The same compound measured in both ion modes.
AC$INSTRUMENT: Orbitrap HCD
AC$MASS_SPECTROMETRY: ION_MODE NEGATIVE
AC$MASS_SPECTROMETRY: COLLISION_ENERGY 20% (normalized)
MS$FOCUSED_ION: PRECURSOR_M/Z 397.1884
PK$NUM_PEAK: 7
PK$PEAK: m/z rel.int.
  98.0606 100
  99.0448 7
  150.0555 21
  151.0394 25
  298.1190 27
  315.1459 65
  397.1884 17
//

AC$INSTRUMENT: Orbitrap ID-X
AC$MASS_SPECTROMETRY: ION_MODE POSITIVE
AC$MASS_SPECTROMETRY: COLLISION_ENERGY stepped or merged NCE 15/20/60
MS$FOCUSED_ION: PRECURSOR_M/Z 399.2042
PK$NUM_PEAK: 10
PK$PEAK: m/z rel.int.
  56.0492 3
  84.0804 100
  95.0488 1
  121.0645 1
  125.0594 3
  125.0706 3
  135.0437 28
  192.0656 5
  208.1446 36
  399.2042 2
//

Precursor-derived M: 398.1957 from 397.1884 as [M-H]-; 398.1969 from 399.2042 as [M+H]+.
Which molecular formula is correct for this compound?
C21H26N4O4
MS2 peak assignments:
from the [M+H]+ precursor, 208.1446 C11H18N3O+, 192.0656 C10H10NO3+, 135.0437 C8H7O2+, 125.0706 C6H9N2O+, 84.0804 C5H10N+
Which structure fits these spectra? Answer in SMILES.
COc1cccc(C(=O)NCC(=O)N2CCCCC2c2nnc(C3CCC3)o2)c1
